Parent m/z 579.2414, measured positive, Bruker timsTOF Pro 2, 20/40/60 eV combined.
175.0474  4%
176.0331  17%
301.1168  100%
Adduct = [2M+Na]+
Formula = C14H18N2O4
Precursor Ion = C28H36N4NaO8+
Name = 1-(2-methoxypyridine-3-amido)cyclohexane-1-carboxylic acid
Smiles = COc1ncccc1C(=O)NC1(C(=O)O)CCCCC1
